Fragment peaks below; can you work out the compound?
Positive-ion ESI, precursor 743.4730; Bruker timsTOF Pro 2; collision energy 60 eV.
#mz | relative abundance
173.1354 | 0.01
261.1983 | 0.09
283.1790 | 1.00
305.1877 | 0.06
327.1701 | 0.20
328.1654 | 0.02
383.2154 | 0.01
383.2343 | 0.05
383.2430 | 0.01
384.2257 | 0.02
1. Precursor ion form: [2M+Na]+
2. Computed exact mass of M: 360.2413
3. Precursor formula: C42H64N4NaO6+
4. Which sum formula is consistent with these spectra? C21H32N2O3
5. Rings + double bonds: 7
6. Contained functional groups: amide; carbamate; benzene ring; pyrrolidine
7. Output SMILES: Cc1cccc(CC(=O)N2CC(C)C(C)(CNC(=O)OC(C)(C)C)C2)c1
